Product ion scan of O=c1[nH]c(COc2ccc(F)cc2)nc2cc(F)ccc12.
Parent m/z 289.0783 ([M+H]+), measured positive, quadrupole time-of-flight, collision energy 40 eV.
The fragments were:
137.028 <8%> 138.035 <27%> 147.036 <9%> [C8H4FN2+] 148.019 <5%> [C8H3FNO+] 150.035 <5%> 150.059 <10%> [C8H7FN2+] 177.046 <6%> [C9H6FN2O+] 178.054 <100%> [C9H7FN2O+]
Collision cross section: 163.7
